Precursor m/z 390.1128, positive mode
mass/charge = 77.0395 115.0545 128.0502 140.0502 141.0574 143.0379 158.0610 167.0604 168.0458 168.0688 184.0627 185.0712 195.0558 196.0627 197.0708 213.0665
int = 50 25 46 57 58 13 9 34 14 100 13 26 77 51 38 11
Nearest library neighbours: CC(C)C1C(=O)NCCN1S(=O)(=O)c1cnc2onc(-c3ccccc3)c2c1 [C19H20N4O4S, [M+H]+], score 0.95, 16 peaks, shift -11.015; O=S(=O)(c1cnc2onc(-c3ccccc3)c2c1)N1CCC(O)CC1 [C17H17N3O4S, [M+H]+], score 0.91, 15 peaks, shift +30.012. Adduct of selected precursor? [M+H]+. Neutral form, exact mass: 389.1045. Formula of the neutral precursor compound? C18H19N3O5S. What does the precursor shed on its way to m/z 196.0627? C12H6N2O. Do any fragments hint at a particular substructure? 77.0395 = phenyl. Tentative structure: COC1COCC1N(C)S(=O)(=O)c1cnc2onc(-c3ccccc3)c2c1. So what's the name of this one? rac-N-[(3R,4R)-4-methoxyoxolan-3-yl]-N-methyl-3-phenyl-[1,2]oxazolo[5,4-b]pyridine-5-sulfonamide. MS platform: Bruker timsTOF Pro 2. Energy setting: 60 eV. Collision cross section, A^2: 187.1.
